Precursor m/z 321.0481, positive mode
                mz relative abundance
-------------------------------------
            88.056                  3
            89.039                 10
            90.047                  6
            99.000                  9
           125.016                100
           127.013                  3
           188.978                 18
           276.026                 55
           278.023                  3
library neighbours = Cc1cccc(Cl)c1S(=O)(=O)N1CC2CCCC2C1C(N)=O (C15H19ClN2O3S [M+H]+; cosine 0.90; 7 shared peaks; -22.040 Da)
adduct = [M+H]+
formula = C12H14ClFN2O3S
diagnostic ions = 125.016 = chlorobenzyl
smiles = Cc1c(Cl)cccc1S(=O)(=O)N1CC(F)CC1C(N)=O
instrument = Bruker timsTOF Pro 2
collision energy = 20/40/60 eV combined
ccs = 244.6
